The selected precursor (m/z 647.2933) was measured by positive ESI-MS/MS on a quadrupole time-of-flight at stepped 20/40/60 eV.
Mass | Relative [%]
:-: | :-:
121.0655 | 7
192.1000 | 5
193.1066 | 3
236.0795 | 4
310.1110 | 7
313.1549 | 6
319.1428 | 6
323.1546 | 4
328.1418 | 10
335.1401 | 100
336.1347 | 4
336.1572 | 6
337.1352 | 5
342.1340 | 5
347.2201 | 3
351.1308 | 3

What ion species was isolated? [2M+Na]+
Which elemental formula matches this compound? C15H24N2O3S
Proposed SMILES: CCCCS(=O)(=O)N(C)CC(=O)Nc1c(C)cccc1C
